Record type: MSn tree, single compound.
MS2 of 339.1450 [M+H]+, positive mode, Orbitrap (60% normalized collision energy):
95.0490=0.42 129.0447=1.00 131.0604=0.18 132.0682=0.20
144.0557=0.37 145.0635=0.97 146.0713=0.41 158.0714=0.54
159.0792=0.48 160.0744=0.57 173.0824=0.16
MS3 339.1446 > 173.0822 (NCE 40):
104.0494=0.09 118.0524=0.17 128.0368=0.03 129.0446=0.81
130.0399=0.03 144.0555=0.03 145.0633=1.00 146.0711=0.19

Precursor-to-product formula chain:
C18H19N4O3+ -(C9H10O3)-> C9H9N4+
1. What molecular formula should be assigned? C18H18N4O3
2. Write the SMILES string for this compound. CCOc1ccccc1OCC(=O)NN=C1N=C(N)c2ccccc21
